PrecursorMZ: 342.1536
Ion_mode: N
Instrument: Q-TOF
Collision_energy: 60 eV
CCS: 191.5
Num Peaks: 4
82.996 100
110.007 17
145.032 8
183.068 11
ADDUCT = [M-H]-
NEUTRAL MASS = 343.1606
PRECURSOR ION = C20H24NO2S-
FORMULA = C20H25NO2S
GROUPS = amide; benzene ring; thiophene
SMILES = c1ccsc1C(NC(=O)C1CCOCC1)c1ccc(CCC)cc1
